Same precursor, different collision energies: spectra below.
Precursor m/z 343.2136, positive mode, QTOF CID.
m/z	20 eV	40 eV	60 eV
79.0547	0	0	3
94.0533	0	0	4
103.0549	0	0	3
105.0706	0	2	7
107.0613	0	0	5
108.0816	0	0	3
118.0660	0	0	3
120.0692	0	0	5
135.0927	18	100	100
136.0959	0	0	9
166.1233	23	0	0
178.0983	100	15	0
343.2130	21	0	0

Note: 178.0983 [C9H12N3O+] is the top peak at low CE, replaced by 135.0927 [C8H11N2+] once the energy is high.
PRECURSOR_TYPE:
[M+H]+
Proposed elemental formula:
C19H26N4O2
In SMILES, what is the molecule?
COc1ccccc1CCN(C)C(=O)NCc1cn2c(n1)CCCC2
